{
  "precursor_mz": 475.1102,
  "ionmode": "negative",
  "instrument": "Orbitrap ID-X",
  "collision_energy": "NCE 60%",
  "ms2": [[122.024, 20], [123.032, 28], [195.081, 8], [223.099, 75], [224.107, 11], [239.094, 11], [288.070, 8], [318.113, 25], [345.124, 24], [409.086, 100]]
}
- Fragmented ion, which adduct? [M+Cl]-
- Candidate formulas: C23H24N2O5S (+0.5 ppm), C19H27ClF2O7 (-1.2 ppm), C23H22ClFN4O2 (-1.7 ppm), C13H25N6O9P (-2.9 ppm); 131 CHNOPSFCl formulas within 5 ppm
- So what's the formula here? C23H24N2O5S
- Peak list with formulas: 409.086 C21H17N2O5S-, 288.070 C15H14NO3S-
- Suggested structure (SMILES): c1(OC)ccc(OC)c(NS(=O)(=O)c2ccc(NC(=O)CCc3ccccc3)cc2)c1
